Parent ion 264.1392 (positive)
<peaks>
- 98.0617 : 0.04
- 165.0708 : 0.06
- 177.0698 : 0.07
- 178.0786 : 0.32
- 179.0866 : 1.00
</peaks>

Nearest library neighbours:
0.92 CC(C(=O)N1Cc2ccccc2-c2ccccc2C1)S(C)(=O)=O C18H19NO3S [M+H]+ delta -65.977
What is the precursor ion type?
[M+H-NH3]+
Molecule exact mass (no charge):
280.1576
What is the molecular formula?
C18H20N2O
Proposed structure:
NCCCC(=O)N1Cc2ccccc2-c2ccccc2C1
Instrument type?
Bruker timsTOF Pro 2
CE:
40 eV
